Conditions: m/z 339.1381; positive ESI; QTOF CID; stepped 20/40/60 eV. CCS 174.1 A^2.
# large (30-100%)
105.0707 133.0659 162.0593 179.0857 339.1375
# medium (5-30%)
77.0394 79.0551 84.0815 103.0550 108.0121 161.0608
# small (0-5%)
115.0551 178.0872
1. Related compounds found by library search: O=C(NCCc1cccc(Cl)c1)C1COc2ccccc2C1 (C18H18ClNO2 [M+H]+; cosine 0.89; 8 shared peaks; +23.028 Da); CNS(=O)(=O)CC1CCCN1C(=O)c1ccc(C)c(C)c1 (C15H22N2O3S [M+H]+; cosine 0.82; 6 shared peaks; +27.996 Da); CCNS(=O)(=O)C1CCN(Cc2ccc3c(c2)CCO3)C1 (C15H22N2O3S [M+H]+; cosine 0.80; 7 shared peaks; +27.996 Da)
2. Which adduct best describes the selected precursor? [M+H]+
3. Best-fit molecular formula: C16H22N2O4S
4. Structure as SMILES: CS(=O)(=O)N1CCC(NC(=O)C2COc3ccccc3C2)CC1
